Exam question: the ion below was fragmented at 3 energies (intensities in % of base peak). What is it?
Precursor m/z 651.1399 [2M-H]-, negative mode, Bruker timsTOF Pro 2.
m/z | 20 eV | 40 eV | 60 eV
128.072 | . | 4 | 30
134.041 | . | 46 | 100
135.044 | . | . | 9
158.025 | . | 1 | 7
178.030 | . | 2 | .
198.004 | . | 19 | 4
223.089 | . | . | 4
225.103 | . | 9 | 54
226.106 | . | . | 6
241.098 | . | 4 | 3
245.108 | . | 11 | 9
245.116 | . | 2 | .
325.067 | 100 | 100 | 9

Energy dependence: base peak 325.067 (C14H14FN2O4S-) at low CE -> 134.041 (C8H5FN-) at high CE.
Q: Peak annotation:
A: 325.067 C14H14FN2O4S-; 198.004 C8H5FNO2S-; 134.041 C8H5FN-; 128.072 C6H10NO2-
Q: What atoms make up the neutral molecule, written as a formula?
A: C14H15FN2O4S
Q: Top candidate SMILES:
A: C1CC(C(=O)O)N(S(=O)(=O)Cc2cc(C#N)ccc2F)C1C
